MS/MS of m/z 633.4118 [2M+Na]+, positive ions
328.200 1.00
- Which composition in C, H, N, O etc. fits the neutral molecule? C17H27N3O2
- Fragmentation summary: 328.200 C17H27N3NaO2+
- Which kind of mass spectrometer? Bruker timsTOF Pro 2
- CE: 40 eV
- Collision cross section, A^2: 267.1
